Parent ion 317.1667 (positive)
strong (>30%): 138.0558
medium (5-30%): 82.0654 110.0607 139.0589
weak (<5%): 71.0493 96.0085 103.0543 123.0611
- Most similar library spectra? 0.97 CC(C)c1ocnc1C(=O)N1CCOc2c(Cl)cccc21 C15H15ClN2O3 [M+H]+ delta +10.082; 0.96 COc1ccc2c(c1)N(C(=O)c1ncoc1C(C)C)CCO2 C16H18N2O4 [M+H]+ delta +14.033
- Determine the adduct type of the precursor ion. [M+H]+
- Which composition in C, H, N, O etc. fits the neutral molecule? C18H21FN2O2
- SMILES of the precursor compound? CC(C)c1ocnc1C(=O)N(CCc1cccc(F)c1)C1CC1
- Compound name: N-cyclopropyl-N-[2-(3-fluorophenyl)ethyl]-5-(propan-2-yl)-1,3-oxazole-4-carboxamide
- Instrument: Bruker timsTOF Pro 2
- Collision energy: 40 eV
- Collision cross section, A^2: 168.8
